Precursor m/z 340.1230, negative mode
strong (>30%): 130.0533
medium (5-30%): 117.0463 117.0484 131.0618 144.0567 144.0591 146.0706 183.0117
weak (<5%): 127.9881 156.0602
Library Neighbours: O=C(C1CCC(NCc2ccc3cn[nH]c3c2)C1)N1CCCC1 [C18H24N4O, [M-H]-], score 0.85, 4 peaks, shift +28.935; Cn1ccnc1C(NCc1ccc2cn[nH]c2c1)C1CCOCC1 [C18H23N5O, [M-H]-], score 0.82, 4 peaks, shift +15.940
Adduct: [M-H]-
Candidate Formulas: C19H20ClN3O (+2.3 ppm), C11H24ClN5O3S (+4.2 ppm), C11H21F2N5O3S (-8.9 ppm); 53 CHNOPSFCl formulas within 10 ppm
Formula: C19H20ClN3O
Precursor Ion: C19H19ClN3O-
Groups: alcohol, tertiary amine, benzene ring, pyrrolidine, pyrazole, aryl chloride
Smiles: OCC1CN(Cc2ccc3cn[nH]c3c2)CC1c1ccc(Cl)cc1
Instrument: Bruker timsTOF Pro 2
Collision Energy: 60 eV
Ccs: 186.5
